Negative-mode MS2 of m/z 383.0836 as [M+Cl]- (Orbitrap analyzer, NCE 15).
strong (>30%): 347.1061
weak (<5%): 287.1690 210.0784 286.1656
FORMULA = C18H13FN6O
NEUTRAL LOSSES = ClH (hydrogen chloride) to 347.1061
SMILES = Cc1c(C(=O)Nc2ccc(F)cc2)cnc2nc(-c3cccnc3)nn12
